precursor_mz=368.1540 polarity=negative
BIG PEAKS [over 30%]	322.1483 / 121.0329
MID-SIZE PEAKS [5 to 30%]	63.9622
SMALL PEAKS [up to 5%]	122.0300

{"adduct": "[M+HCOO]-", "neutral_mass": "323.1555", "candidate_formulas": "C17H25NO3S (+0.9 ppm), C13H24F2N3O2P (-5.0 ppm), C16H28Cl2FN (-7.7 ppm), C17H22FNO4 (+7.8 ppm); 27 CHNOPSFCl formulas within 10 ppm", "formula": "C17H25NO3S", "precursor_ion": "C18H26NO5S-", "fragments": "322.1483 C17H24NO3S-; 121.0329 C4H9O2S-; 63.9622 O2S-", "smiles": "CC(C)CS(=O)(=O)CCC(=O)NCC1(c2ccccc2)CC1", "instrument": "Bruker timsTOF Pro 2", "collision_energy": "stepped 20/40/60 eV", "ccs": "187.7"}
